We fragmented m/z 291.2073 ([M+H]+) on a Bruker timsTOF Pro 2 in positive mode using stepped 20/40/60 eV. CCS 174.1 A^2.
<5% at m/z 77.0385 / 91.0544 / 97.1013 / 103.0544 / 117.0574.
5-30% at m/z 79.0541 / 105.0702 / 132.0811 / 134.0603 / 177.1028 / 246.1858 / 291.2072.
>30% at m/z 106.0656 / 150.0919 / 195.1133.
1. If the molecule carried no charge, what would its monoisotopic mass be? 290.1994
2. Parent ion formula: C17H27N2O2+
3. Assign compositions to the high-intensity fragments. 195.1133 C10H15N2O2+, 150.0919 C9H12NO+, 106.0656 C7H8N+
4. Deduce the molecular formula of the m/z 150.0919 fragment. C9H12NO+
5. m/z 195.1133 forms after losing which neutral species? C7H12
6. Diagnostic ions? 77.0385 = phenyl
7. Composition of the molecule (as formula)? C17H26N2O2
8. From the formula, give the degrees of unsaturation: 6
9. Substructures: amide; secondary amine; benzene ring
10. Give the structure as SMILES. NC(=O)C(NCCOC1CCCCCC1)c1ccccc1
